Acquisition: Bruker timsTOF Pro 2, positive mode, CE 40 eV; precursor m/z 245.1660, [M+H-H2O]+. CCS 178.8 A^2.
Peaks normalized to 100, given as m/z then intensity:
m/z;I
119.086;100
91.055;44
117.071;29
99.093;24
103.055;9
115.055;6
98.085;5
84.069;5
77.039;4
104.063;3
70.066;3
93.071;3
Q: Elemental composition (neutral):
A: C15H22N2O2
Q: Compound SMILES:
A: NC1CCN(C(=O)CCOc2cccc(C)c2C)C1
